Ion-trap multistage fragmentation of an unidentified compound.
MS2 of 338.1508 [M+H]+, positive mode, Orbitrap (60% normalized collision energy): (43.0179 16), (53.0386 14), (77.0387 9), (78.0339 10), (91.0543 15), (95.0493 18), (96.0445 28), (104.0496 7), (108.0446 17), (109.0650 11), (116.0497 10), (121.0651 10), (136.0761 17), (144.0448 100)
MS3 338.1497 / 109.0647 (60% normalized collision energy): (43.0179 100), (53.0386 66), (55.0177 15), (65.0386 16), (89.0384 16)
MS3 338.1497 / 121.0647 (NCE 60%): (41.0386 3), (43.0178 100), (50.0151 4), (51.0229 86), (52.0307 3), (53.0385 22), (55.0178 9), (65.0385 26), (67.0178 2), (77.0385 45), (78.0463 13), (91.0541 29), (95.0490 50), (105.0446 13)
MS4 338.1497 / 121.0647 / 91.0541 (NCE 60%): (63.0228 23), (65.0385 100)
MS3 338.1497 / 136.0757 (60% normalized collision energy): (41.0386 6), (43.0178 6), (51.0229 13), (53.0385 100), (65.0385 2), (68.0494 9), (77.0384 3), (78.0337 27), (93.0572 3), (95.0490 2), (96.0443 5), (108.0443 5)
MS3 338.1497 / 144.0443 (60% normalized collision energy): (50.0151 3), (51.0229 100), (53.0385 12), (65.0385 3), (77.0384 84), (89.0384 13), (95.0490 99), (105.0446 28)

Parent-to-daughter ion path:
C19H20N3O3+, minus C11H11N3O2 gives C8H9O+, minus CH2O gives C7H7+
C19H20N3O3+, minus C11H10N2O2 gives C8H10NO+
C19H20N3O3+, minus C10H14N2O2 gives C9H6NO+
1. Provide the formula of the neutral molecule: C19H19N3O3
2. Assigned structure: CCC(=NNC(=O)c1c(-c2ccccc2)noc1C)c1ccc(C)o1
